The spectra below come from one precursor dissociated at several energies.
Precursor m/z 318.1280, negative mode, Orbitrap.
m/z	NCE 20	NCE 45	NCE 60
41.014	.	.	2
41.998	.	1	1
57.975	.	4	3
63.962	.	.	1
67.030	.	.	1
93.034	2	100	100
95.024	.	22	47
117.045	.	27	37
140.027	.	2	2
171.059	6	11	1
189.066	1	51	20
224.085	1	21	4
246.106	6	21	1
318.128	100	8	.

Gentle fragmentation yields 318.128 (C16H20N3O2S-) as the main ion, while stronger fragmentation makes 93.034 (C6H5O-) the main ion.
Adduct: [M-H]-
Fragments: 246.106 C13H16N3S-, 224.085 C10H14N3OS-, 93.034 C6H5O-
Formula: C16H21N3O2S
Smiles: CC(Oc1ccccc1)C(=O)Nc1nnc(CC(C)(C)C)s1
